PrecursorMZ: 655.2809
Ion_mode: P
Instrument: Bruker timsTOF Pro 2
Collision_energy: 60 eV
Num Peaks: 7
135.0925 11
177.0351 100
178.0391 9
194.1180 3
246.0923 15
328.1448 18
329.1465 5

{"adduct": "[2M+H]+", "formula": "C18H18FN3O2", "precursor_ion": "C36H37F2N6O4+", "fragments": "246.0923 C14H13FNO2+, 177.0351 C10H6FO2+", "smiles": "Cc1c(C(=O)N2CCCC2c2cnn(C)c2)oc2ccc(F)cc12", "name": "4-[1-(5-fluoro-3-methyl-1-benzofuran-2-carbonyl)pyrrolidin-2-yl]-1-methyl-1H-pyrazole"}
